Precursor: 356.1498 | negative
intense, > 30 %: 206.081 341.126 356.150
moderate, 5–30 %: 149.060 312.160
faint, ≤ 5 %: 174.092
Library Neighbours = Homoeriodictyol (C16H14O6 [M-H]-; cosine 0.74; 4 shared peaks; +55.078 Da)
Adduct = [M-H]-
Formula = C20H23NO5
Fragments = 341.126 C19H19NO5-; 312.160 C19H22NO3-; 206.081 C11H12NO3-; 174.092 C11H12NO-; 149.060 C9H9O2-
Neutral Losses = CH3 (a methyl radical) to 341.126; CO2 (carbon dioxide) to 312.160
Name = 4-(2-{[1-(2,5-dimethoxyphenyl)ethyl]carbamoyl}ethyl)benzoic acid
Smiles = COc1ccc(OC)c(C(C)NC(=O)CCc2ccc(C(=O)O)cc2)c1
Instrument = Orbitrap ID-X
Collision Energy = NCE 20
